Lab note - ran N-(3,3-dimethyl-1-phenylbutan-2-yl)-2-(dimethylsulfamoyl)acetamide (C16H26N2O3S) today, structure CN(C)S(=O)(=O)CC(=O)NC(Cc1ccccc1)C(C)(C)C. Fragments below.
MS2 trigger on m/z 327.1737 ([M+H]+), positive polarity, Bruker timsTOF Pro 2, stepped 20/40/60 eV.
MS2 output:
77.039 5
79.055 6
91.055 56
103.055 8
105.071 100
108.012 7
150.023 32
167.049 53
282.117 11
327.175 19
Collision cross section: 172.3
